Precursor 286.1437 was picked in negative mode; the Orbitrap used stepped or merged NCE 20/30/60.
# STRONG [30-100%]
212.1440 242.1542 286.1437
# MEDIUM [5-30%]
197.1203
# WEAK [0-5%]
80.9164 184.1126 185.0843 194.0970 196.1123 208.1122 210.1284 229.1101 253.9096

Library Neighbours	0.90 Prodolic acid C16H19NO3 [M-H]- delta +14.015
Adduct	[M-H]-
Neutral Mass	287.1521
Formula	C17H21NO3
Fragments	242.1542 C16H20NO-, 212.1440 C15H18N-, 197.1203 C14H15N-
Rdbe	8
Class	Indolyl carboxylic acids and derivatives
Smiles	CCc1cccc2c3c([nH]c12)C(CC)(CC(=O)O)OCC3
Name	etodolac
